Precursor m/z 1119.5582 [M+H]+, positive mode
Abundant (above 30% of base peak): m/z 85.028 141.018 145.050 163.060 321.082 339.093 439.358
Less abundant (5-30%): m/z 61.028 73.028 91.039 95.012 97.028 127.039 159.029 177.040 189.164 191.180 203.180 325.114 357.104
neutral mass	1118.5509
formula	C54H86O24
fragments	163.060 C6H11O5+; 145.050 C6H9O4+; 141.018 C6H5O4+
smiles	CC1(C)CCC2(C(=O)OC3OC(CO)C(O)C(O)C3O)CCC3(C)C(=CCC4C5(C)CCC(OC6OC(C(=O)O)C(OC7OC(CO)C(O)C(O)C7O)C(OC7OC(CO)C(O)C(O)C7O)C6O)C(C)(C)C5CCC43C)C2C1
instrument	Orbitrap ID-X, MSn scans merged into one pseudo-MS2
collision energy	stepped or merged NCE 15/20/40/60
